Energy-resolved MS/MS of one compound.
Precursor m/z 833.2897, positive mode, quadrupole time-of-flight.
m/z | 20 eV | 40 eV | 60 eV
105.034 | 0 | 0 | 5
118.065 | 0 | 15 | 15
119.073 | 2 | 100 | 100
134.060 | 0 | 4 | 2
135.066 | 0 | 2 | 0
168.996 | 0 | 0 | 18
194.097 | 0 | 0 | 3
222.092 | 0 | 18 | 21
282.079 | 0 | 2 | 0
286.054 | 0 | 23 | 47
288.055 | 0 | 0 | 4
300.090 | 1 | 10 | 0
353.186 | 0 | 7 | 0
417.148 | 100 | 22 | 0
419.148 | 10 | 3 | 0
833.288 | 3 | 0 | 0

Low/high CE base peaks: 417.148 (C21H25N2O5S+) / 119.073 (C8H9N+).
1. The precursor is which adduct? [2M+H]+
2. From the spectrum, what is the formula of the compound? C21H24N2O5S
3. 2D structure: CC(C)CNC(=O)COC(=O)c1cccc(S(=O)(=O)N2CCc3ccccc32)c1
4. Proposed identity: [(2-methylpropyl)carbamoyl]methyl 3-(2,3-dihydro-1H-indole-1-sulfonyl)benzoate
